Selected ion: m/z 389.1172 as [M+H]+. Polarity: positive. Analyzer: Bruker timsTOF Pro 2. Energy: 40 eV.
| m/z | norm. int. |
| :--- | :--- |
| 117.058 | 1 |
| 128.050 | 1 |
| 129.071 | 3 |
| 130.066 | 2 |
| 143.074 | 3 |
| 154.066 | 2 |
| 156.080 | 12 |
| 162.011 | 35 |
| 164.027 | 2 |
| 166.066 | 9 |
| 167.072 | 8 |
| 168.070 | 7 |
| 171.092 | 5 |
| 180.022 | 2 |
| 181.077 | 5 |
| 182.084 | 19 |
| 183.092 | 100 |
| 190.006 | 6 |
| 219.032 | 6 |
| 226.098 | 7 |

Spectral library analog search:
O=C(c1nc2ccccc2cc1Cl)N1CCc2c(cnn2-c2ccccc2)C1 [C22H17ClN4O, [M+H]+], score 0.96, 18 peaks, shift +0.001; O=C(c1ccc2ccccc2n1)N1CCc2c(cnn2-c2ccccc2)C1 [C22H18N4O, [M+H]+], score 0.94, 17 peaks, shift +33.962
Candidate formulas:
C22H17ClN4O (+2.2 ppm), C17H23ClFN2O3P (-5.1 ppm), C17H14F6N4 (-6.0 ppm); 162 CHNOPSFCl formulas within 10 ppm
Composition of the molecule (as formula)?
C22H17ClN4O
What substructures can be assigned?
amide, benzene ring, pyridine, pyrazole, aryl chloride
SMILES:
n1cc2c(n1-c1ccccc1)CCN(C(=O)c1ccc3ccc(Cl)cc3n1)C2
